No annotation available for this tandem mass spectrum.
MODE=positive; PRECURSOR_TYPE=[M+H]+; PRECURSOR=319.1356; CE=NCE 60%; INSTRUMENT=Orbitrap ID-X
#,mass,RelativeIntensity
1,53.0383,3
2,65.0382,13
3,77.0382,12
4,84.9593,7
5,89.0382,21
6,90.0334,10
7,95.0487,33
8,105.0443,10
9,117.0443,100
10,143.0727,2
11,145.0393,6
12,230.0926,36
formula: C16H16F2N4O
smiles: O=C(NC1(C(F)F)CC1)c1nc(C2CC2)n(-c2ccccc2)n1
